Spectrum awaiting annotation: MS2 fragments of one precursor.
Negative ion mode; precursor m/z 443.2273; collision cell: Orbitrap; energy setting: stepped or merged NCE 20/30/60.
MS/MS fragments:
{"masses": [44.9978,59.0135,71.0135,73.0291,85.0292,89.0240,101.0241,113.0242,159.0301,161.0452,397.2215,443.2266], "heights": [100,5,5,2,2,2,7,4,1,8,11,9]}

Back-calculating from [M+HCOO]-, 443.2273 - 44.9982 yields a neutral mass of 398.2291 Da.
5 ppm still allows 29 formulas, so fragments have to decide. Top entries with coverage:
C14H31FN6O6 +0.5 ppm, 100%
C20H29F3N4O -0.6 ppm, 100%
C15H35N4O6P -0.8 ppm, 100%
C19H36F2O4S -2.9 ppm, 100%
C21H34O7 -3.4 ppm, 99%
Coverage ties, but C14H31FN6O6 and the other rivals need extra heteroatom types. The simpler C21H34O7 is right (-3.4 ppm; RDBE 5).
Peak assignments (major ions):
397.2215 C21H33O7-, loss of formic acid from the adduct (CH2O2)
161.0452 C6H9O5-, loss of C16H26O4
113.0242 C5H5O3-, loss of C17H30O6; hexuronic-acid or hexose ring fragment
101.0241 C4H5O3-, loss of C18H30O6
71.0135 C3H3O2-, loss of C19H32O7
59.0135 C2H3O2-, loss of C20H32O7; acetate or sugar cross-ring ion
44.9978 CHO2-, loss of C21H34O7
Likely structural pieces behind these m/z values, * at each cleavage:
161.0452 *C1OC(CO)C(O)C(O)C1O
101.0241 *C(O)C(O)C(*)CO
71.0135 *C(O)C(*)CO
These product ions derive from CC1=CC2C(CC1OC1OC(CO)C(O)C(O)C1O)C(C)CC(=O)C2C(C)C, molecular formula C21H34O7.
Chiral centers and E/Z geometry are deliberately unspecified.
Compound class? Terpene glycosides
